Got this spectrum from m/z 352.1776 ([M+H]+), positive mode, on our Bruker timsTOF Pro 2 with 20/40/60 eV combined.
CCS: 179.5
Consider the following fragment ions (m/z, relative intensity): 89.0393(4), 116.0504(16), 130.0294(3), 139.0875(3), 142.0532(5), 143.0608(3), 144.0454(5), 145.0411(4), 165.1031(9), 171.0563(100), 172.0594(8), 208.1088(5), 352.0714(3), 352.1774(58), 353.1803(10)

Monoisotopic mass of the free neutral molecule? 351.1695
Precursor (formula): C19H22N5O2+
Key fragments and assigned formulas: 208.1088 C10H14N3O2+, 171.0563 C10H7N2O+, 165.1031 C9H13N2O+, 145.0411 C8H5N2O+, 142.0532 C9H6N2+
Assignment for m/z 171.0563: C10H7N2O+
Precursor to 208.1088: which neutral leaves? C9H8N2
Molecular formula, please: C19H21N5O2
RDBE: 12
Present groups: amide; benzene ring; piperidine; pyrazole
Please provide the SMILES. Cc1nnc(C2CCCN(C(=O)c3ccnn3-c3ccccc3)C2C)o1
